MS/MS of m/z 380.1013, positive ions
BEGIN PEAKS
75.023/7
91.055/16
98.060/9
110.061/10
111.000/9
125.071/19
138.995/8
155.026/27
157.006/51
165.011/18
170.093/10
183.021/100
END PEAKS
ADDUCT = [M+H]+
NEUTRAL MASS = 379.0935
FORMULA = C17H18ClN3O5
FRAGMENTS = 183.021 C9H8ClO2+, 165.011 C9H6ClO+, 157.006 C7H6ClO2+, 155.026 C8H8ClO+, 125.071 C6H9N2O+
SMILES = O=C1NC(=O)C2(CCN(C(=O)Cc3cc(Cl)c4c(c3)OCCO4)CC2)N1
NAME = 8-[2-(8-chloro-2,3-dihydro-1,4-benzodioxin-6-yl)acetyl]-1,3,8-triazaspiro[4.5]decane-2,4-dione
INSTRUMENT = Bruker timsTOF Pro 2
COLLISION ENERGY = 60 eV
CCS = 192.6
